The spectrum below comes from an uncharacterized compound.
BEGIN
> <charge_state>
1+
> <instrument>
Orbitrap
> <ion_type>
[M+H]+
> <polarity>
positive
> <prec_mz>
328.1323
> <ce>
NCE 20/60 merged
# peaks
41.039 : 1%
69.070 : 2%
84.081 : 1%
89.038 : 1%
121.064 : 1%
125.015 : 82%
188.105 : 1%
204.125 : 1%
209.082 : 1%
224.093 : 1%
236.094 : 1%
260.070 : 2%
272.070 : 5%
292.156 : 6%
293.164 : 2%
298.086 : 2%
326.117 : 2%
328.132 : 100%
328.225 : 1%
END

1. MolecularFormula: C17H18ClN5
2. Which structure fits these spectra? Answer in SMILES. Clc1ccc(Cn2ncc3c(N4CCCCC4)ncnc32)cc1
3. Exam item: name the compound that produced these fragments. 1-(4-chlorobenzyl)-4-(1-piperidinyl)-1H-pyrazolo[3,4-d]pyrimidine
